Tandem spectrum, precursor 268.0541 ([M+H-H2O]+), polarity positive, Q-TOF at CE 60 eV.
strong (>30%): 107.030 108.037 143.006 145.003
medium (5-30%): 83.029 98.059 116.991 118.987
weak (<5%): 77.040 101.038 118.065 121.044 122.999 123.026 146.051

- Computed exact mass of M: 285.0568
- Composition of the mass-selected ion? C13H12ClFNO2+
- Fragment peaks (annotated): 143.006 C7H5ClF+, 108.037 C7H5F+, 107.030 C7H4F+, 98.059 C5H8NO+
- Ion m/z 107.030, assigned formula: C7H4F+
- Interpret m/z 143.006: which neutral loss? C6H7NO2
- Predicted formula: C13H13ClFNO3
- In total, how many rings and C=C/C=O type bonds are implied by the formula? 7
- Which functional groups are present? carboxylic acid; amide; benzene ring; aryl fluoride; aryl chloride
- Which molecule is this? (1s,3s)-3-[2-(2-chloro-4-fluorophenyl)acetamido]cyclobutane-1-carboxylic acid
- Structure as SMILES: O=C(Cc1ccc(F)cc1Cl)NC1CC(C(=O)O)C1
